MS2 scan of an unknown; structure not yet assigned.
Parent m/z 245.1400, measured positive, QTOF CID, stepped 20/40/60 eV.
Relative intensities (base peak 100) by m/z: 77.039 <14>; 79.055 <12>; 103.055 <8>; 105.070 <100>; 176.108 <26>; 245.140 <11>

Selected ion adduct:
[M+H]+
Major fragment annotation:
176.108 C11H14NO+, 105.070 C8H9+, 103.055 C8H7+, 79.055 C6H7+, 77.039 C6H5+
Suggest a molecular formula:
C13H16N4O
Calc. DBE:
8
Substructure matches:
amide, benzene ring
Enter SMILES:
Cc1ccc(CNC(=O)CCn2cncn2)cc1
